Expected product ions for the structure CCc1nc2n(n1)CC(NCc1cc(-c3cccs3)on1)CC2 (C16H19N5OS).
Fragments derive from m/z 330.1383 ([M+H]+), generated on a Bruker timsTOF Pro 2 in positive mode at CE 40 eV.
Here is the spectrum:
150.1029,1.00 C8H12N3+;124.0873,0.26 C6H10N3+;179.1294,0.18 C9H15N4+;97.0111,0.17;110.9902,0.15;136.0872,0.13 C7H10N3+;138.1028,0.08 C7H12N3+;83.0609,0.07 C4H7N2+;68.0501,0.06 C4H6N+;95.0610,0.05 C5H7N2+;148.0872,0.05 C8H10N3+;112.0874,0.05 C5H10N3+;98.0718,0.05 C4H8N3+;166.0325,0.04 C8H8NOS+;109.0111,0.04;152.1177,0.03 C8H14N3+;164.0166,0.03 C8H6NOS+;178.0332,0.02 C9H8NOS+;110.0722,0.02 C5H8N3+;78.0345,0.02
